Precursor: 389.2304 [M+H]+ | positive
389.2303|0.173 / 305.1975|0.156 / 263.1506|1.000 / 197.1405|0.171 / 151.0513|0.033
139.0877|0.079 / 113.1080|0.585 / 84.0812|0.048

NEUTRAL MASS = 388.2223
FORMULA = C19H28N6O3
FRAGMENTS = 305.1975 C16H25N4O2+; 263.1506 C13H19N4O2+; 197.1405 C9H17N4O+; 139.0877 C7H11N2O+; 113.1080 C6H13N2+
SMILES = Cc1noc(C(C)N2CCN(C(=O)NCc3ccnc(OC(C)C)c3)CC2)n1
INSTRUMENT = Bruker timsTOF Pro 2
COLLISION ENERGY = 20/40/60 eV combined
CCS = 188.3
